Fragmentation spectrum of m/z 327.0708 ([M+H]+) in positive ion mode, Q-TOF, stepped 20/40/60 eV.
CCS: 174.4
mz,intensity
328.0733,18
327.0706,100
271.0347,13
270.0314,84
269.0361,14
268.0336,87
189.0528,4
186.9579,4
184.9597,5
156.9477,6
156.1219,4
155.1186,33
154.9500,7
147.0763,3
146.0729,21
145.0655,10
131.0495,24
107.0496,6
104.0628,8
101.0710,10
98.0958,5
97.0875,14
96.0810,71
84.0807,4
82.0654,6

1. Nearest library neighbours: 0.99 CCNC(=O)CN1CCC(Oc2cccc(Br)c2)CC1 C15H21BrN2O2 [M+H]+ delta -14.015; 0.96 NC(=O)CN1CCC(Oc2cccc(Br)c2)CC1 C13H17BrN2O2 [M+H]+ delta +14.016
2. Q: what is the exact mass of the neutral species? 326.0630
3. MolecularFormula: C14H19BrN2O2
4. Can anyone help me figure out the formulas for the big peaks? 268.0336 C12H15BrNO+; 155.1186 C8H15N2O+; 96.0810 C6H10N+
5. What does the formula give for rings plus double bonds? 6
6. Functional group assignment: amide; tertiary amine; benzene ring; piperidine; aryl bromide
7. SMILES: CNC(=O)CN1CCC(Oc2cccc(Br)c2)CC1
